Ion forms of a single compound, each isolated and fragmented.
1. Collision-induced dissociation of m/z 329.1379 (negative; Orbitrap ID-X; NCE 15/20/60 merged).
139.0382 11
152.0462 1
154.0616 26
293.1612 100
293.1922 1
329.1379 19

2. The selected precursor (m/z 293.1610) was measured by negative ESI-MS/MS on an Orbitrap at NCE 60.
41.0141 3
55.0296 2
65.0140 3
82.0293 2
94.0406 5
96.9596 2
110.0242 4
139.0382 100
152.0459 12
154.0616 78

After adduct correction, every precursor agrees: 294.1685 from 329.1379 as [M+Cl]-, 294.1683 from 293.1610 as [M-H]-.
Formula: C14H22N4O3
Fragments: from the [M+Cl]- precursor, 293.1612 C14H21N4O3-, 154.0616 C6H8N3O2-
Smiles: COC(=O)c1cc(NC(=O)NCC2(C(C)C)CC2)n(C)n1
